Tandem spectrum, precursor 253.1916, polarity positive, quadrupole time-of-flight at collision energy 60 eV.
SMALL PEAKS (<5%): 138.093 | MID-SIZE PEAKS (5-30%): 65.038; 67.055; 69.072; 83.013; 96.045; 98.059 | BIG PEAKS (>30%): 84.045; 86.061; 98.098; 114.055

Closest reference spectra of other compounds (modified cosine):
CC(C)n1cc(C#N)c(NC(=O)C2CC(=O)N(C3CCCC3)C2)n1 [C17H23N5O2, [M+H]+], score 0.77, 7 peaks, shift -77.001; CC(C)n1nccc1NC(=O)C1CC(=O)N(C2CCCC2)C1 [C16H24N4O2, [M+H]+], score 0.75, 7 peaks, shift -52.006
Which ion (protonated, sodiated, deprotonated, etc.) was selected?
[M+H]+
Formula:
C14H24N2O2
Groups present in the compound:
amide, lactam
Write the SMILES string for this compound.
CC(C)N(C)C(=O)C1CC(=O)N(C2CCCC2)C1
Name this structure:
1-cyclopentyl-N-methyl-5-oxo-N-(propan-2-yl)pyrrolidine-3-carboxamide
